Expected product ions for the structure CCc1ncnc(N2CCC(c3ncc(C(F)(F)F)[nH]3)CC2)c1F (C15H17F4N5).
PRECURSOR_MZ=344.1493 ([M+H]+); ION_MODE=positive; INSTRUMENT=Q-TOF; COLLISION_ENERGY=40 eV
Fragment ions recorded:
ABUNDANT (above 30% of base peak): 203.080	324.144	344.150 | LESS ABUNDANT (5-30%): 142.078	151.067	154.078	157.058	183.073	206.110	304.138
Ion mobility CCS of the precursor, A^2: 166.5
